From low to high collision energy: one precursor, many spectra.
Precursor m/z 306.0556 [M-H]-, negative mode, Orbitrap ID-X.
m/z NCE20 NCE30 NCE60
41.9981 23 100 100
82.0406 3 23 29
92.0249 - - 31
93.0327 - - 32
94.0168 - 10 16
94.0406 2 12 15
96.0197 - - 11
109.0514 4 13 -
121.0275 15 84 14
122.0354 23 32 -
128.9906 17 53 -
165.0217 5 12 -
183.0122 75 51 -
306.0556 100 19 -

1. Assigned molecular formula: C13H11ClFN5O
2. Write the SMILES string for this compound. n1cnc(CCc2nc(Cc3c(F)cccc3Cl)no2)[nH]1
